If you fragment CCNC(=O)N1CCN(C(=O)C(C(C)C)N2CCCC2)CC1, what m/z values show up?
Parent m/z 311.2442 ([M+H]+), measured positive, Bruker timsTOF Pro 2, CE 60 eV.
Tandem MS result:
big peaks (30-100%): 126.1280 [C8H16N+] | mid-size peaks (5-30%): 70.0654 [C4H8N+]; 96.0811 [C6H10N+]; 110.0966 [C7H12N+]; 111.1045 [C7H13N+] | small peaks (0-5%): 84.0808 [C5H10N+]; 124.1127 [C8H14N+]
CCS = 168.1
